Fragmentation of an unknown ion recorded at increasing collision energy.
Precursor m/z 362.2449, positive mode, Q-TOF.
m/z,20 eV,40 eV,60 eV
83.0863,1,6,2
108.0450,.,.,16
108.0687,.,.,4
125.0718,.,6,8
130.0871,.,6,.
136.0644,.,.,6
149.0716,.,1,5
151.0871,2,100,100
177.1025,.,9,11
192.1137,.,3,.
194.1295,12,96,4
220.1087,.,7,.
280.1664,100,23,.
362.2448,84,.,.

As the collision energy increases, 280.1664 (C14H22N3O3+) gives way to 151.0871 (C8H11N2O+) as the dominant ion.
adduct: [M+H]+
formula: C20H31N3O3
smiles: C1CN(C(=O)C(CC)OC2CCCCC2)CCN1c1cc(OC)ccn1
